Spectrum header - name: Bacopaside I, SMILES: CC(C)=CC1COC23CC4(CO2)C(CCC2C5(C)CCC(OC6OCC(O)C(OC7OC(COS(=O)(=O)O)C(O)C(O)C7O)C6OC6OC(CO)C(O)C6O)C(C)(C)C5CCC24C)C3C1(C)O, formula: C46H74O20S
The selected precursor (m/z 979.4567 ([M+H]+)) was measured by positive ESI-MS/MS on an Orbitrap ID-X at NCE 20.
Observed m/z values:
```text
97.028=6 (C5H5O2+),
115.038=9 (C5H7O3+),
123.116=7,
133.049=12 (C5H9O4+),
145.049=7 (C6H9O4+),
247.081=6,
259.081=8,
265.092=8,
419.329=6 (C30H43O+),
437.341=18 (C30H45O2+),
455.351=51 (C30H47O3+),
473.362=100 (C30H49O4+)
```
